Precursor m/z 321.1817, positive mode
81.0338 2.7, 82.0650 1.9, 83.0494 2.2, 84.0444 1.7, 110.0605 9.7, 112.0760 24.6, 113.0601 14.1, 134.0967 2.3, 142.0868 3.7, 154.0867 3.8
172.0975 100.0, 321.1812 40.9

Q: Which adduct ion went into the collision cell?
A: [M+H]+
Q: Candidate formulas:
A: C17H30ClFS (+1.1 ppm), C17H24N2O4 (+2.5 ppm), C18H25FN2S (+6.8 ppm); 26 CHNOPSFCl formulas within 10 ppm
Q: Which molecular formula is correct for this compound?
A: C17H24N2O4
Q: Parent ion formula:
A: C17H25N2O4+
Q: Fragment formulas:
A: 172.0975 C8H14NO3+, 154.0867 C8H12NO2+, 142.0868 C7H12NO2+, 113.0601 C6H9O2+, 112.0760 C6H10NO+, 110.0605 C6H8NO+
Q: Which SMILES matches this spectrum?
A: CCc1cccc(NC(=O)CN2CCC(O)(C(=O)OC)CC2)c1
Q: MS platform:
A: Bruker timsTOF Pro 2
Q: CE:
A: 20/40/60 eV combined
Q: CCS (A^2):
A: 184.3
